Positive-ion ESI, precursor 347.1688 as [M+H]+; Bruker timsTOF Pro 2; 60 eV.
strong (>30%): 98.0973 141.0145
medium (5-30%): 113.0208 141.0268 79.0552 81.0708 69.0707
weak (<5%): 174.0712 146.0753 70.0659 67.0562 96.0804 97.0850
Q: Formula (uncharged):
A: C18H20F2N4O
Q: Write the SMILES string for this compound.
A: O=C(c1cccc(F)c1F)N(Cc1cncnc1)C1CCCNCC1
